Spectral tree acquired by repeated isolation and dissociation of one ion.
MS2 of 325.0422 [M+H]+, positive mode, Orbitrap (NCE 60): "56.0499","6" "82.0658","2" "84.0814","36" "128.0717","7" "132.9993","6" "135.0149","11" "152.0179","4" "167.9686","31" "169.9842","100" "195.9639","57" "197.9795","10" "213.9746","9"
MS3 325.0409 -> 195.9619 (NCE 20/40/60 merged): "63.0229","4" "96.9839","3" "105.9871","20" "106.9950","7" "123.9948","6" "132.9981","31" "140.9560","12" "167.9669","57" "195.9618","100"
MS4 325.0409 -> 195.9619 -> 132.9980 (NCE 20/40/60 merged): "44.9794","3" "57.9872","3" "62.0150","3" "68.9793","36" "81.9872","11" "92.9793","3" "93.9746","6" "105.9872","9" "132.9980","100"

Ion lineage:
C14H14ClN2O3S+ -(C6H11NO2)-> C8H3ClNOS+ -(CClO)-> C7H3NS+
Which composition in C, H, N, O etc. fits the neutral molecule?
C14H13ClN2O3S
Report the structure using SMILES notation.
O=C(O)C1CCCCN1C(=O)c1sc2ncccc2c1Cl
